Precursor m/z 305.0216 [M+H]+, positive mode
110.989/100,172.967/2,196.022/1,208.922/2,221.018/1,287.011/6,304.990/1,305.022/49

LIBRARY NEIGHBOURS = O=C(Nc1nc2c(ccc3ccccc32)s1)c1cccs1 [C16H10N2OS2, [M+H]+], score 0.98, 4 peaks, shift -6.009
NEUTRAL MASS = 304.0140
CANDIDATE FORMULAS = C8H9ClN6O3S (-0.7 ppm), C14H9FN2OS2 (+1.0 ppm), C15H9ClO5 (+1.6 ppm), C9H2ClFN10 (+2.2 ppm); 39 CHNOPSFCl formulas within 5 ppm
FORMULA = C14H9FN2OS2
PRECURSOR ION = C14H10FN2OS2+
FRAGMENTS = 287.011 C14H8FN2S2+; 110.989 C5H3OS+
NEUTRAL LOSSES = H2O (water) to 287.011
GROUPS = amide; benzene ring; thiophene; thiazole; aryl fluoride
SMILES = O=C(Nc1nc(-c2ccc(F)cc2)cs1)c1cccs1
INSTRUMENT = Orbitrap ID-X
COLLISION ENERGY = merged NCE 20/30/60
